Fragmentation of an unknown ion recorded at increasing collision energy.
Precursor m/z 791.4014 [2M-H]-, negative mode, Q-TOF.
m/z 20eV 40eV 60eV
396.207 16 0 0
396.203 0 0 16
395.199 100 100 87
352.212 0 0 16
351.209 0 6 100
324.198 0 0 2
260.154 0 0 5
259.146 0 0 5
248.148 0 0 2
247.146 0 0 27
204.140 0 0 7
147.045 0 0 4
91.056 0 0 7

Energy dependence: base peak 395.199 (C23H27N2O4-) at low CE -> 351.209 (C22H27N2O2-) at high CE.
1. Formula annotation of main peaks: 395.199 C23H27N2O4-, 351.209 C22H27N2O2-, 247.146 C14H19N2O2-
2. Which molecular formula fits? C23H28N2O4
3. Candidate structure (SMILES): C(=O)(O)C(Cc1ccccc1)NC(=O)c1ccc(CN2CC(C)OC(C)C2)cc1
